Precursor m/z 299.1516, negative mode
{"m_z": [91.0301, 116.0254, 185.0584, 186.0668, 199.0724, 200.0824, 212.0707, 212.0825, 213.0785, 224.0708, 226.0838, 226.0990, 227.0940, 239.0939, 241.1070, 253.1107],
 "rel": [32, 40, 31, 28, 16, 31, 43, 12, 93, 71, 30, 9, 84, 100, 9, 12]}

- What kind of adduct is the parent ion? [M-H]-
- Formulas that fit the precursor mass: C16H20N4O2 (+0.8 ppm), C16H28OS2 (+2.4 ppm), C11H26FN2O4P (-8.5 ppm), C9H25N4O5P (+8.7 ppm), C12H26ClFN2O3 (-9.1 ppm); 27 CHNOPSFCl formulas within 10 ppm
- What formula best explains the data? C16H20N4O2
- Can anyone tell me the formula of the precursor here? C16H19N4O2-
- Propose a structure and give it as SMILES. CCc1cc(=O)[nH]c(-c2ccc(N3CCOCC3C)nc2)n1
- Instrument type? Bruker timsTOF Pro 2
- CE: 60 eV
- CCS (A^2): 182.9
